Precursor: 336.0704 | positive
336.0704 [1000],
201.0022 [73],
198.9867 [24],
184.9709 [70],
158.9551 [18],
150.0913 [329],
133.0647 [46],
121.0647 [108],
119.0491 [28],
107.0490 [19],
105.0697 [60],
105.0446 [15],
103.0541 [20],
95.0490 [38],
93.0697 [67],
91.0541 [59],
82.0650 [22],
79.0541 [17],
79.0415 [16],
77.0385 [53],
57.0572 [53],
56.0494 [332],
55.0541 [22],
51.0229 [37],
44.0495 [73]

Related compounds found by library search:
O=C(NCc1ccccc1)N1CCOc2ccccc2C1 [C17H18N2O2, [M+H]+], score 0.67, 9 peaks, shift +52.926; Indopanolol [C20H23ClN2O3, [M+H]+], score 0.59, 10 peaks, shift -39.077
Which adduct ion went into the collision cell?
[M+H]+
Calculate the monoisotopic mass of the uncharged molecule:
335.0633
Elemental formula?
C15H18BrN3O
Anything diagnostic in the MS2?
77.0385 = phenyl
2D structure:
C1C(Cn2cc(Br)cn2)CN1CCOc1ccccc1
MS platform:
Orbitrap ID-X, MSn scans merged into one pseudo-MS2
Energy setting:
stepped or merged NCE 20/40/45/60
